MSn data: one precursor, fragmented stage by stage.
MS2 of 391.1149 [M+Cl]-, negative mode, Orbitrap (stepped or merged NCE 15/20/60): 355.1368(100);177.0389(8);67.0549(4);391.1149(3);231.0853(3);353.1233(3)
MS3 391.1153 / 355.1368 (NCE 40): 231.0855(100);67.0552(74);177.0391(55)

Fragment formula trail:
C16H19ClF3N4O2-, minus ClH gives C16H18F3N4O2-
Question: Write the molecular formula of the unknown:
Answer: C16H19F3N4O2
Question: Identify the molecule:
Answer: Ketohexokinase inhibitor 1
Question: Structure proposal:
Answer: CC1CCN1c1nc(N2CC3C(CC(=O)O)C3C2)cc(C(F)(F)F)n1
